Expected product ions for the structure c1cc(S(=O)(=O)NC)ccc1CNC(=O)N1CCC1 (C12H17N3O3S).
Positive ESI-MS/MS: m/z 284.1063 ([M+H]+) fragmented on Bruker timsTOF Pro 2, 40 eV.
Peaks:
|m/z|Abundance [%]|
|:-:|:-:|
|84.0449|18|
|89.0390|4|
|91.0549|4|
|107.0497|6|
|119.0732|3|
|120.0817|100|
|189.1022|3|
|205.0982|2|
CCS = 170.2
